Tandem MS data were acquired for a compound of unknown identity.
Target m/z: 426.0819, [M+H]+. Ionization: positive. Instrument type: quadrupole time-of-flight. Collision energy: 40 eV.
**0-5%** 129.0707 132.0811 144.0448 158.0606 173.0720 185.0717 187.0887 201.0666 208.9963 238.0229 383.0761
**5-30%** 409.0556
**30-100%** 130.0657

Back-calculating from [M+H]+, 426.0819 - 1.0073 yields a neutral mass of 425.0746 Da.
Allowing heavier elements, C21H20BrN3O2 fits at +1.7 ppm (RDBE 13).
Product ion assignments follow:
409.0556 C21H18BrN2O2+, loss of ammonia (H3N)
383.0761 C20H20BrN2O+, loss of isocyanic acid (CHNO)
173.0720 C10H9N2O+, loss of C11H12BrNO
130.0657 C9H8N+, loss of C12H13BrN2O2; indolylmethyl (quinolinium)
129.0707 C10H9+, loss of C11H12BrN3O2
Pieces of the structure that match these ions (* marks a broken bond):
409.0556 *C(=O)c1cn(CC(=O)N2CCCC2c2cccc(Br)c2)c2ccccc12
383.0761 *c1cn(CC(=O)N2CCCC2c2cccc(Br)c2)c2ccccc12
173.0720 *Cn1cc(C(N)=O)c2ccccc21
130.0657 *Cn1cc(*)c2ccccc21
All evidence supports C21H20BrN3O2 with the connectivity NC(=O)c1cn(CC(=O)N2CCCC2c2cccc(Br)c2)c2ccccc12.
